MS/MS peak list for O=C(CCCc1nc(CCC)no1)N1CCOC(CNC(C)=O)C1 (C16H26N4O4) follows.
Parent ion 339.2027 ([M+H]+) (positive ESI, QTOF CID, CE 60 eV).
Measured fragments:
- (85.077) 100 = C4H9N2+
- (100.076) 74 = C5H10NO+
- (111.056) 55 = C5H7N2O+
- (86.060) 40 = C4H8NO+
- (82.066) 20 = C5H8N+
- (80.050) 14 = C5H6N+
- (88.078) 12 = C4H10NO+
CCS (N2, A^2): 173.2
